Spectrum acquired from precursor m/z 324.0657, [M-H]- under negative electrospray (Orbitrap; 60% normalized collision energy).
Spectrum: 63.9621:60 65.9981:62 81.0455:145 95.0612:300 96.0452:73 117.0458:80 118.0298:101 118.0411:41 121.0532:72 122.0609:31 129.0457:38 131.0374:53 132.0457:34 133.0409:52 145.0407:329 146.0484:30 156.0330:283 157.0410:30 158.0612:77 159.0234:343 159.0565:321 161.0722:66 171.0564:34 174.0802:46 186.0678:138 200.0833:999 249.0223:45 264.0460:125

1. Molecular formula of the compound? C13H15N3O5S
2. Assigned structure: COc1ccc(C(=O)O)c(NS(=O)(=O)c2cn(C)nc2C)c1
3. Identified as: 2-(1,3-dimethyl-1H-pyrazole-4-sulfonamido)-4-methoxybenzoic acid
